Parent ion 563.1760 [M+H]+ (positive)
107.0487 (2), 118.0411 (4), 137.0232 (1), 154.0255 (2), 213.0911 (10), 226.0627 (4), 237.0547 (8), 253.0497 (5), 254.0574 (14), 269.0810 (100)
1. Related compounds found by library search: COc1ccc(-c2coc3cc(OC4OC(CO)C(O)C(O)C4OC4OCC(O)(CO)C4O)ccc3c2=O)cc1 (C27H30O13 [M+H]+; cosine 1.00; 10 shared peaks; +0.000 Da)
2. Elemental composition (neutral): C27H30O13
3. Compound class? Phenylpropanoids and polyketides > Isoflavonoids > Isoflavonoid O-glycosides
4. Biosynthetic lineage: Shikimates and Phenylpropanoids; Isoflavonoids
5. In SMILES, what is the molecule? COc1ccc(-c2coc3cc(OC4OC(COC5OCC(O)(CO)C5O)C(O)C(O)C4O)ccc3c2=O)cc1
6. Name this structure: 4'-Methoxy-7-[6-O-D-apio-beta-D-furanosyl-beta-D-glucopyranosyloxy]isoflavone
7. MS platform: Orbitrap ID-X
8. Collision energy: NCE 60
